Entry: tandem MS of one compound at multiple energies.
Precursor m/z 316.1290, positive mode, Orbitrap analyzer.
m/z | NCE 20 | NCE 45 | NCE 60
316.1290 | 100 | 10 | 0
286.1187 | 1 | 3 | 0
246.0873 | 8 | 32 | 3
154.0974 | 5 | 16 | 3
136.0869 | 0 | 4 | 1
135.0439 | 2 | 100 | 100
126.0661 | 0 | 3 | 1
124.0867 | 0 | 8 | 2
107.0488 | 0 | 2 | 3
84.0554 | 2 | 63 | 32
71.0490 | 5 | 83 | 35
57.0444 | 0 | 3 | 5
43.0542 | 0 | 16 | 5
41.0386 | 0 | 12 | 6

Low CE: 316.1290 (C16H18N3O4+) most intense. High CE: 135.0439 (C8H7O2+) most intense.
adduct: [M+H]+
formula: C16H17N3O4
smiles: O=C(Cc1ccc2c(c1)OCO2)Nc1cnn(C2CCOC2)c1
